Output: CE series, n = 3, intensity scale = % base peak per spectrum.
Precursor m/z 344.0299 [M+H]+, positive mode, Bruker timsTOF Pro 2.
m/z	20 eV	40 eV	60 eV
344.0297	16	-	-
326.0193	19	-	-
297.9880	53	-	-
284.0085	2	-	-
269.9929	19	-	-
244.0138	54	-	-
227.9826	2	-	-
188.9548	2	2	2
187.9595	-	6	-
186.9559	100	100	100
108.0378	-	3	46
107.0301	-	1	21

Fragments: 326.0193 C14H14BrFNO2+; 297.9880 C12H10BrFNO2+; 269.9929 C11H10BrFNO+; 244.0138 C10H12BrFN+; 186.9559 C7H5BrF+; 108.0378 C7H5F+; 107.0301 C7H4F+
Formula: C14H15BrFNO3
Smiles: c1(Br)ccc(F)c(CN(C(=O)C(C)C(=O)O)C2CC2)c1
Name: 2-{[(5-bromo-2-fluorophenyl)methyl](cyclopropyl)carbamoyl}-2-methylacetic acid
